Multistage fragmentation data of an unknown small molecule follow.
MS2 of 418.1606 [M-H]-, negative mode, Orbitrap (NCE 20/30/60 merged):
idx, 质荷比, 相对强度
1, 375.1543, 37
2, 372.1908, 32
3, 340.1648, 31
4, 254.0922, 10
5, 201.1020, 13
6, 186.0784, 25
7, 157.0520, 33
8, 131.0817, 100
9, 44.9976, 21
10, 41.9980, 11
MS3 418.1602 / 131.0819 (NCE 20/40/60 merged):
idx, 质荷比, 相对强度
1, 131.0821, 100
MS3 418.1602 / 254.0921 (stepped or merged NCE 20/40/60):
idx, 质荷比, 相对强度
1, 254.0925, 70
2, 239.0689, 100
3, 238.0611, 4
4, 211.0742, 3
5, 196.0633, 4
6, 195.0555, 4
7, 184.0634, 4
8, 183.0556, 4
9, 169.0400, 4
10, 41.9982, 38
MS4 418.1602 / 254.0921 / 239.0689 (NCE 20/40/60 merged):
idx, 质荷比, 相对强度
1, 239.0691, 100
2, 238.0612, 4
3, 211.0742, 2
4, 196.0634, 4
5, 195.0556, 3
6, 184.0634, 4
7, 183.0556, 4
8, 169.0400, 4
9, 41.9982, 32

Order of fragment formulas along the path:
C20H24N3O7-, minus C15H13NO5 gives C5H11N2O2-
Which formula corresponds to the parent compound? C20H25N3O7
Which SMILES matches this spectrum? COc1cc2oc(=O)cc(C)c2cc1CCC(=O)NC(CCCNC(N)=O)C(=O)O
State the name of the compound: EiM08-08815
